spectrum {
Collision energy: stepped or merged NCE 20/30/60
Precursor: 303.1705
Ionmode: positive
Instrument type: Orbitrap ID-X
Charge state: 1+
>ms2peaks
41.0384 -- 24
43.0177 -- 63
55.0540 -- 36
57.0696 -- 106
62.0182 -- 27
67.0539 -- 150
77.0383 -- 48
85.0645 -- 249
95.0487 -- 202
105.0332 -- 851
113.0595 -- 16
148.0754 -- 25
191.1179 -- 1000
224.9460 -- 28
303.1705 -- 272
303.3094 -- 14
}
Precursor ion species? [M+H]+. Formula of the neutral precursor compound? C17H22N2O3. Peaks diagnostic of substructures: 105.0332 = benzoyl; 77.0383 = phenyl; 57.0696 = butyl cation. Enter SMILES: c1(C(=O)N2CCN(C(=O)C3CCOCC3)CC2)ccccc1.
